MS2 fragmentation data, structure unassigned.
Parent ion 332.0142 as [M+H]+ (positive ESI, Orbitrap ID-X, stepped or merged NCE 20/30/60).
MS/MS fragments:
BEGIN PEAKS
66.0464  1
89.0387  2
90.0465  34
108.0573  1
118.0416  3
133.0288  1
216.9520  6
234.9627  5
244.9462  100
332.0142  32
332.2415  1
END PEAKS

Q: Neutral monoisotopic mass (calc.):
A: 331.0069
Q: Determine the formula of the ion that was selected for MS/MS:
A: C12H15INO2+
Q: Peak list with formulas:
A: 244.9462 C8H6IO+; 216.9520 C7H6I+; 118.0416 C8H6O+; 90.0465 C7H6+
Q: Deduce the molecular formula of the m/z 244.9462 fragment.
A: C8H6IO+
Q: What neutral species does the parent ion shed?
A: C4H9NO (morpholine) to 244.9462
Q: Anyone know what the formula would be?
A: C12H14INO2
Q: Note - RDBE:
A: 6
Q: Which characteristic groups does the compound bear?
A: amide, benzene ring, morpholine
Q: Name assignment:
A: 4-(3-iodo-4-methylbenzoyl)morpholine
Q: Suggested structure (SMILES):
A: Cc1ccc(C(=O)N2CCOCC2)cc1I
